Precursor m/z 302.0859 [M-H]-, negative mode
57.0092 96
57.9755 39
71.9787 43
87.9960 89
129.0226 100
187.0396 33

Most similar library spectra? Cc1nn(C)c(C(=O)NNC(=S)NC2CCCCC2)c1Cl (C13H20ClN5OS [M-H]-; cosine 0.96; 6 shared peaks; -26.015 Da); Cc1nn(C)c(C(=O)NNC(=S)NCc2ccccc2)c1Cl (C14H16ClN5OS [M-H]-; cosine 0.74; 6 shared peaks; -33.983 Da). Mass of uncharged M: 303.0929. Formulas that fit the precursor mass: C16H17NO3S (+0.9 ppm), C11H20F3NOS2 (-2.2 ppm), C11H24Cl2NO2P (+3.3 ppm), C10H18N5O2PS (+4.3 ppm), C13H15F2NO5 (+4.4 ppm); 21 CHNOPSFCl formulas within 5 ppm. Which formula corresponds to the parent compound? C16H17NO3S. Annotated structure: O=C(Cc1ccsc1)NCC(O)c1ccc2c(c1)CCO2. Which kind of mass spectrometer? Orbitrap ID-X. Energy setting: NCE 60%.
